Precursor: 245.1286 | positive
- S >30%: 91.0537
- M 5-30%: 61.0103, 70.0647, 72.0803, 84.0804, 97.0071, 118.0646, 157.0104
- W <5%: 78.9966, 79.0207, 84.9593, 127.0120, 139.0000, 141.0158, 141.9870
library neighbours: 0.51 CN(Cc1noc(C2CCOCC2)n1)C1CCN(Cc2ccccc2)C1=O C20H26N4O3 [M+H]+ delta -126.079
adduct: [M+H-H2O]+
neutral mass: 262.1317
formula: C14H18N2O3
precursor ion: C14H17N2O2+
fragments: 118.0646 C8H8N+; 97.0071 C8H+; 91.0537 C7H7+; 84.0804 C5H10N+; 72.0803 C4H10N+
diagnostic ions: 91.0537 = benzyl/tropylium; 70.0647 = pyrrolinium (proline/pyrrolidine immonium)
smiles: O=C(NCC(=O)N1CCCC1)C(O)c1ccccc1
instrument: Orbitrap ID-X
collision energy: NCE 60
